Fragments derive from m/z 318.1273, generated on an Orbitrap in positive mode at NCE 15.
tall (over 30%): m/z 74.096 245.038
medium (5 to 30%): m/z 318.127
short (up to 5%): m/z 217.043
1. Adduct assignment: [M+H]+
2. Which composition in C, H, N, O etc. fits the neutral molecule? C16H19N3O2S
3. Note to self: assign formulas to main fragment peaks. 245.038 C12H9N2O2S+; 74.096 C4H12N+
4. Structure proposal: CCN(CC)C(=O)CSc1nc(=O)cc(-c2ccccc2)[nH]1
